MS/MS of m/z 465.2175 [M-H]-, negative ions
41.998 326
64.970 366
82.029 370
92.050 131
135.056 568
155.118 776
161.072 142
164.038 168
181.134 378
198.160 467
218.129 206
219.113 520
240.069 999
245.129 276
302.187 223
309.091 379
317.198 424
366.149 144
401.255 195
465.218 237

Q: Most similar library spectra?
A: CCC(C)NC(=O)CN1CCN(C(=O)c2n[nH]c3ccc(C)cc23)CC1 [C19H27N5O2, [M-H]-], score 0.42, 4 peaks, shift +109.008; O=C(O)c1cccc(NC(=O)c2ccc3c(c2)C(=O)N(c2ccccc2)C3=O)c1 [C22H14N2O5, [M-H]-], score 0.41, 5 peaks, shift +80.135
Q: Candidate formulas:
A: C21H36ClFN2O6 (+0.4 ppm), C22H34N4O5S (-0.5 ppm), C16H37Cl2FN6O4 (+2.2 ppm), C22H31FN4O6 (+4.3 ppm); 91 CHNOPSFCl formulas within 5 ppm
Q: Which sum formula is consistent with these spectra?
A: C22H34N4O5S
Q: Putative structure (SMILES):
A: C(=O)(CN1CCN(C(=O)c2ccc(S(=O)(=O)NCC3CCCO3)cc2)CC1)NC(C)CC
Q: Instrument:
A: Orbitrap ID-X
Q: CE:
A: NCE 45
